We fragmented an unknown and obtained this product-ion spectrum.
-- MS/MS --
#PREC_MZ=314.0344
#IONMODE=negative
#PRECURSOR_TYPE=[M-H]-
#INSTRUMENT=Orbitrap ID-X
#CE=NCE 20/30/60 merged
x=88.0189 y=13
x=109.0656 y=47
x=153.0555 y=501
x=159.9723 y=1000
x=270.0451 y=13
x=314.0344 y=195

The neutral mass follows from [M-H]- as 314.0344 + 1.0073 = 315.0417 Da.
Tolerance 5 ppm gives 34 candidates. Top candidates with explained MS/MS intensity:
C11H11FN3O5P -1.1 ppm, 100%
C15H10ClN3O3 +1.9 ppm, 100%
C14H10N3O4P +2.5 ppm, 100%
C14H15Cl2NO3 -3.9 ppm, 100%
The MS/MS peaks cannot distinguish C14H15Cl2NO3 from C15H10ClN3O3. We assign C14H15Cl2NO3 (-3.9 ppm error, RDBE 7).
Can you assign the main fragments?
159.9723 C6H4Cl2N-, loss of C8H10O3
153.0555 C8H9O3-, loss of C6H5Cl2N
109.0656 C7H9O-, loss of C7H5Cl2NO2
Final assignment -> (1R,2S)-VU0155041, C14H15Cl2NO3, O=C(O)C1CCCCC1C(=O)Nc1cc(Cl)cc(Cl)c1
